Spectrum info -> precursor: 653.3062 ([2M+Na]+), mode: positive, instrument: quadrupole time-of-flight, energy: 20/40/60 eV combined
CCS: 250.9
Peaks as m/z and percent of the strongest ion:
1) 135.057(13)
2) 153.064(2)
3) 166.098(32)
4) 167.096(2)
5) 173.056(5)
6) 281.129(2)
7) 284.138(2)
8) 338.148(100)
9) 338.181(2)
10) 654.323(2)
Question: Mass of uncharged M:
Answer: 315.1583
Question: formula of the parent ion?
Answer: C34H42N6NaO6+
Question: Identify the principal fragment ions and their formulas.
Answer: 338.148 C17H21N3NaO3+; 166.098 C8H12N3O+
Question: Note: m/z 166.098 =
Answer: C8H12N3O+
Question: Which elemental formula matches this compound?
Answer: C17H21N3O3
Question: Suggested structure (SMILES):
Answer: COCc1c(C(=O)N2CCOCC2C)cnn1-c1ccccc1
